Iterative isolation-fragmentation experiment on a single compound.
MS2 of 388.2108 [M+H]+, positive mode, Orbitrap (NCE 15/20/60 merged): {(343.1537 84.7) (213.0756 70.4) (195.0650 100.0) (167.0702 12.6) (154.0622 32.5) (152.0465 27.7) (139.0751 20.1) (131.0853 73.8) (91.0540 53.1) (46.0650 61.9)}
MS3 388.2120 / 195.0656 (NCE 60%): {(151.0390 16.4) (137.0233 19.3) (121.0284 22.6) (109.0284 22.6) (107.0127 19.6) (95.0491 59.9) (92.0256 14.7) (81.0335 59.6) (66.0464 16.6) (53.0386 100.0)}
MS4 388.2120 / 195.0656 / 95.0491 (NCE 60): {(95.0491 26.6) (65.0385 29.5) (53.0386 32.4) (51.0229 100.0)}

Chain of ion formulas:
C22H30NO5+, minus C12H19NO gives C10H11O4+, minus C4H4O3 gives C6H7O+
Question: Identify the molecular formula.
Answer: C22H29NO5
Question: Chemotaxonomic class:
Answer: Benzoic acids and derivatives
Question: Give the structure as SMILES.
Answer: CN(C)C(CC)(COC(=O)c1cc(OC)c(OC)c(OC)c1)c1ccccc1
